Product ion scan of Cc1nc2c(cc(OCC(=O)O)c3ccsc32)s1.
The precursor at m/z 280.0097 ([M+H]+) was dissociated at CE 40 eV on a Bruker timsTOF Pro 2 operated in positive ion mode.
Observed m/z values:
220.9971 (999, C10H7NOS2+), 219.9895 (61, C10H6NOS2+), 205.9736 (49, C9H4NOS2+), 193.0018 (46, C9H7NS2+), 191.9942 (30, C9H6NS2+), 180.9778 (21), 179.9703 (20), 151.9753 (253)
Ion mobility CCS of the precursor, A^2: 158.8
